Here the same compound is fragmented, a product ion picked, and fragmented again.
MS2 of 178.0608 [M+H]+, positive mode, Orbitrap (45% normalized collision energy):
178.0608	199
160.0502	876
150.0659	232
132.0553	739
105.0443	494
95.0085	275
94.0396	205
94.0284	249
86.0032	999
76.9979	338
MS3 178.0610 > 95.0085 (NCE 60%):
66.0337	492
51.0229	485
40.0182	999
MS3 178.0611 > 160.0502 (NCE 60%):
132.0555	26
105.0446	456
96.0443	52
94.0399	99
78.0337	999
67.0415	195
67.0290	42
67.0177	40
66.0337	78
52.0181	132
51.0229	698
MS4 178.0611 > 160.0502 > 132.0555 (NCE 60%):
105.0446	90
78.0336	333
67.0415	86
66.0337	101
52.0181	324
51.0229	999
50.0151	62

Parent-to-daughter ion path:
C8H8N3O2+ -(H2O)-> C8H6N3O+ -(CO)-> C7H6N3+
- Proposed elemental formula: C8H7N3O2
- Which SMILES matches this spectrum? Cc1c(C(=O)O)cnc2ccnn12
